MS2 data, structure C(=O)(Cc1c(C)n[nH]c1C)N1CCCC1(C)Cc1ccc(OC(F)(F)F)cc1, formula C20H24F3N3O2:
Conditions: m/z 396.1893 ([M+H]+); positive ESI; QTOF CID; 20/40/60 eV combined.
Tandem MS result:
84.0812 39
109.0764 446
137.0713 102
175.0369 241
260.1261 29
396.1909 999
Collision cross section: 187.1
